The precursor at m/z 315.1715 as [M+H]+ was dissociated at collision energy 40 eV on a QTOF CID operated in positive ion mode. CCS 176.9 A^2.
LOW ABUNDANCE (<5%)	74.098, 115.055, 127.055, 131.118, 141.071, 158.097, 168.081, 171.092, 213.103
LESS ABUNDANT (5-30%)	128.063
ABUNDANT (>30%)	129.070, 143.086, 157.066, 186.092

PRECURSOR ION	C18H23N2O3+
FRAGMENTS	186.092 C12H12NO+, 157.066 C11H9O+, 143.086 C11H11+, 129.070 C10H9+, 128.063 C10H8+, 127.055 C10H7+
FORMULA	C18H22N2O3
SMILES	CC(C)CNC(=O)CN1C(=O)CC2(CCc3ccccc32)C1=O
